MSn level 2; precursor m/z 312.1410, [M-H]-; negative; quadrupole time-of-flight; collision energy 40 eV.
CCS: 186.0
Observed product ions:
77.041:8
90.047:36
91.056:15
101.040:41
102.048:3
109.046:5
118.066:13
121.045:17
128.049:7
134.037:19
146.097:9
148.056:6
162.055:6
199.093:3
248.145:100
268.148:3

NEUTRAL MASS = 313.1478
CANDIDATE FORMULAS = C19H20FNO2 (+1.5 ppm), C9H18F3N7O2 (+2.8 ppm), C17H19F4N (+9.3 ppm); 29 CHNOPSFCl formulas within 10 ppm
FORMULA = C19H20FNO2
FRAGMENTS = 248.145 C18H18N-, 146.097 C10H12N-, 134.037 C8H6O2-, 121.045 C8H6F-, 118.066 C8H8N-, 101.040 C8H5-, 91.056 C7H7-, 90.047 C7H6-
NAME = 4-({cyclopropyl[2-(4-fluorophenyl)ethyl]amino}methyl)benzoic acid
SMILES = O=C(O)c1ccc(CN(CCc2ccc(F)cc2)C2CC2)cc1
